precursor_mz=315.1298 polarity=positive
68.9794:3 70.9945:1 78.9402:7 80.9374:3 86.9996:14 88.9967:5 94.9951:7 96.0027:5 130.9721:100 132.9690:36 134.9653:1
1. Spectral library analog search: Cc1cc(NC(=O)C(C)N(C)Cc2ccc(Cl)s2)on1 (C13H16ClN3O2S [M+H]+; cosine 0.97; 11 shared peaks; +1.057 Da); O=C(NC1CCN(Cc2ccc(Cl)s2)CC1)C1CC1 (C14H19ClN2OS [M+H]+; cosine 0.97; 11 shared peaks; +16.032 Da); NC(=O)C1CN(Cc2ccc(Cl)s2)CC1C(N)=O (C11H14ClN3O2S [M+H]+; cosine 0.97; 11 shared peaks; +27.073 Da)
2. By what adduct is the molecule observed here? [M+H]+
3. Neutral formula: C15H23ClN2OS
4. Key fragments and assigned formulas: 130.9721 C5H4ClS+, 96.0027 C5H4S+, 94.9951 C5H3S+
5. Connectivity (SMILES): CCCCC(=O)NC1CCN(Cc2ccc(Cl)s2)CC1
6. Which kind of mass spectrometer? Bruker timsTOF Pro 2
7. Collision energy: 60 eV
8. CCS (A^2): 174.5
